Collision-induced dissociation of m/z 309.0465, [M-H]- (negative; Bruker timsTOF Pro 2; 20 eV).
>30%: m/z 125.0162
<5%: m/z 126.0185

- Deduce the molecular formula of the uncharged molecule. C14H15ClN2O2S
- Main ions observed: 125.0162 C7H6Cl-
- Annotation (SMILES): Cc1ncc(CN(C)Cc2cccc(C(=O)O)c2Cl)s1
- Library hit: 2-chloro-3-({methyl[(2-methyl-1,3-thiazol-5-yl)methyl]amino}methyl)benzoic acid
